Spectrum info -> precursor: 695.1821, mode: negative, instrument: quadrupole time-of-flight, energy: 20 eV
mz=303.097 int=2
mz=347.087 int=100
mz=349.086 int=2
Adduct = [2M-H]-
Formula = C17H17FN2O3S
Fragments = 347.087 C17H16FN2O3S-
